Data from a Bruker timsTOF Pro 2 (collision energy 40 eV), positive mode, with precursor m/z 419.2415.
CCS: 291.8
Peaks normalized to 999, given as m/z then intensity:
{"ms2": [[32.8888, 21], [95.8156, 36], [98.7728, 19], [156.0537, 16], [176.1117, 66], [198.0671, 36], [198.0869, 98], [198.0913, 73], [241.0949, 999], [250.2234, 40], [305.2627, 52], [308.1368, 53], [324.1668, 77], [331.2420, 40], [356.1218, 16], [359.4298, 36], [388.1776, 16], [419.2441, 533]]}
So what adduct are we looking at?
[M+Na]+
Uncharged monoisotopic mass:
396.2525
Formula, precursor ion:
C23H32N4NaO2+
Assign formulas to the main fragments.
324.1668 C17H23N3NaO2+; 308.1368 C16H19N3NaO2+; 241.0949 C12H14N2NaO2+; 198.0913 C13H12NO+; 198.0671 C11H8N3O+
Can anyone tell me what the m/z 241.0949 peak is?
C12H14N2NaO2+
Interpret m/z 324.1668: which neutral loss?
C6H9N
What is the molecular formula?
C23H32N4O2
Number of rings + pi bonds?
10
Detected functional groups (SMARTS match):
amide, urea, benzene ring, piperidine
Tentative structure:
Cc1ccc(C)n1C1CCN(C(=O)NCc2ccc(NC(=O)C(C)C)cc2)CC1
